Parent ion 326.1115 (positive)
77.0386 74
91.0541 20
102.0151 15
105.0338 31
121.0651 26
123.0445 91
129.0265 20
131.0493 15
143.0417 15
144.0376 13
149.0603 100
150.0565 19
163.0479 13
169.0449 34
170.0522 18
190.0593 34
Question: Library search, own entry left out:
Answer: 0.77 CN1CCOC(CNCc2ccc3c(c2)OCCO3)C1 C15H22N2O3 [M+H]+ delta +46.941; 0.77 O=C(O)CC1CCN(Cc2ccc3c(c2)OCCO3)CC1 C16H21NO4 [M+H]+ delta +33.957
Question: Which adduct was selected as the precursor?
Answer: [M+H]+
Question: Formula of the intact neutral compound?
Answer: C15H14F3N3O2
Question: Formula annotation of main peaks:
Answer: 190.0593 C7H7F3N3+, 149.0603 C9H9O2+, 123.0445 C7H7O2+, 105.0338 C7H5O+, 77.0386 C6H5+
Question: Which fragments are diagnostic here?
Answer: 91.0541 = benzyl/tropylium; 77.0386 = phenyl
Question: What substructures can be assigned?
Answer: benzene ring, pyrimidine, trifluoromethyl
Question: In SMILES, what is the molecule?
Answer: CN(Cc1ccc2c(c1)OCCO2)c1nccc(C(F)(F)F)n1
Question: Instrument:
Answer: Bruker timsTOF Pro 2
Question: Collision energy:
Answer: 60 eV
Question: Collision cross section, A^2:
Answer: 168.7
